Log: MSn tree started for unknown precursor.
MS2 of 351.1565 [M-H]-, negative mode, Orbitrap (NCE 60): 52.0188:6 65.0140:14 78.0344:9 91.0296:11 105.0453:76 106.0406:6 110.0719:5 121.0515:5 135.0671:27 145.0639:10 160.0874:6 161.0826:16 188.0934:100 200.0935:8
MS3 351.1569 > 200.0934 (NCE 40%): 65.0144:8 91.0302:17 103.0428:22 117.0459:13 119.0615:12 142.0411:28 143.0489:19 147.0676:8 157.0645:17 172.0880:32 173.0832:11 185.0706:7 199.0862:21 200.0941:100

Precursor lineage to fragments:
C18H19N6O2- -(C8H9NO2)-> C10H10N5-
FORMULA	C18H20N6O2
SMILES	CCc1nc(C2CN(C(=O)c3ccc(OC)cc3)Cc3cn[nH]c32)n[nH]1
